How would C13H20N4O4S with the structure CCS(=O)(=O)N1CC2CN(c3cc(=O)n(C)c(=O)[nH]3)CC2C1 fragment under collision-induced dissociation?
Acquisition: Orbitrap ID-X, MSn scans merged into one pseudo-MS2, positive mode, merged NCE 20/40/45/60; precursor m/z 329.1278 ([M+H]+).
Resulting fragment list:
+++ (>30%) at m/z 329.128 [C13H21N4O4S+].
++ (5-30%) at m/z 94.065 [C6H8N+],95.073 [C6H9N+],121.040,194.092 [C9H12N3O2+],205.101 [C8H17N2O2S+],272.106,298.086 [C12H16N3O4S+].
+ (<5%) at m/z 44.049 [C2H6N+],70.065 [C4H8N+],80.049 [C5H6N+],82.065 [C5H8N+],140.058,155.069 [C6H9N3O2+],178.061 [C8H8N3O2+],192.077 [C9H10N3O2+],195.088,203.085 [C8H15N2O2S+].
